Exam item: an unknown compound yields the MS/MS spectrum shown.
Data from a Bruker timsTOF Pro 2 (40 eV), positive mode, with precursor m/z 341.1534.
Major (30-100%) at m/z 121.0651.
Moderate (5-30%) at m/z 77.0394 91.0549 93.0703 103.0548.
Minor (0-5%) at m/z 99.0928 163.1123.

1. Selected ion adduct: [M+H]+
2. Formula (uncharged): C16H24N2O4S
3. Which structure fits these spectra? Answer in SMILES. CC(C)Oc1ccc(CCNC(=O)C2CCN(C)S2(=O)=O)cc1
